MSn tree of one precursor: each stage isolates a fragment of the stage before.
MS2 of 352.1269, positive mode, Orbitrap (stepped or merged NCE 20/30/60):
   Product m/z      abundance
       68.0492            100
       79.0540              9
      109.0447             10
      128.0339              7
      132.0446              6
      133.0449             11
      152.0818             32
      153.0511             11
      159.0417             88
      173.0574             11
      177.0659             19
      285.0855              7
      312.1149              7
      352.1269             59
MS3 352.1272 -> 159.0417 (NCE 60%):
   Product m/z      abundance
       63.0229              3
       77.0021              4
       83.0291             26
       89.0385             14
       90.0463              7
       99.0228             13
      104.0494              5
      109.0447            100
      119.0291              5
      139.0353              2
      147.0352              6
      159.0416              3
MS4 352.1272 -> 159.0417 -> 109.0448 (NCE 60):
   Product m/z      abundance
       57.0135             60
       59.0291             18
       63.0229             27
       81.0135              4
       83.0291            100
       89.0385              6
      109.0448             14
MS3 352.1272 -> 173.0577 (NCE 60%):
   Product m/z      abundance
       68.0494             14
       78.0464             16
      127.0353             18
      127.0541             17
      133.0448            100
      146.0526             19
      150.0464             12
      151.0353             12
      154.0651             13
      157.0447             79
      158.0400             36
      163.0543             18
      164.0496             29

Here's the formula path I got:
C17H17F3N3O2+ -(C9H11N3O2)-> C8H6F3+ -(CF2)-> C7H6F+
1. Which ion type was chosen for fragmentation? [M+H]+
2. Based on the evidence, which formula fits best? C17H16F3N3O2
3. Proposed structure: O=C(NCc1cccc(C(F)(F)F)c1)c1ncoc1C1C2CNC1C2
